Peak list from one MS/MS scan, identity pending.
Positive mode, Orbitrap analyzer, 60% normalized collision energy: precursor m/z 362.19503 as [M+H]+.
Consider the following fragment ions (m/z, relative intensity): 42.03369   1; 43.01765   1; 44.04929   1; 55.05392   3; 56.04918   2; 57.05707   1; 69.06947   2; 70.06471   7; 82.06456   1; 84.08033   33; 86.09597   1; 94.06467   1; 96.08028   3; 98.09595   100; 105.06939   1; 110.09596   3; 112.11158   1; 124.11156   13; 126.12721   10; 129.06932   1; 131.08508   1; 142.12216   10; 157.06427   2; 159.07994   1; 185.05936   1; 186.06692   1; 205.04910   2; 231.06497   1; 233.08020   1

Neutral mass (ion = [M+H]+): 362.19503 - 1.0073 = 361.1878 Da.
Of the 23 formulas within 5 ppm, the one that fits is C20H27NO5 (-3.2 ppm, RDBE 8).
Main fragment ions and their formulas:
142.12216 C8H16NO+, loss of C12H12O4
126.12721 C8H16N+, loss of C12H12O5
124.11156 C8H14N+, loss of C12H14O5
98.09595 C6H12N+, loss of C14H16O5
84.08033 C5H10N+, loss of C15H18O5; tetrahydropyridinium (piperidine type)
70.06471 C4H8N+, loss of C16H20O5
55.05392 C4H7+, loss of C16H21NO5
Which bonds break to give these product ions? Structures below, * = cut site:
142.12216 *CC(O)CN1CCCCC1
126.12721 *CC(*)CN1CCCCC1
124.11156 *CC(*)CN1CCCCC1
98.09595 *CN1CCCCC1
Confirmed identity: Ethyl 4-(2-hydroxy-3-(1-piperidinyl)propoxy)-3-methyl-1-benzofuran-2-carboxylate, C20H27NO5, c12c(OCC(O)CN3CCCCC3)cccc1oc(C(=O)OCC)c2C
Stereochemistry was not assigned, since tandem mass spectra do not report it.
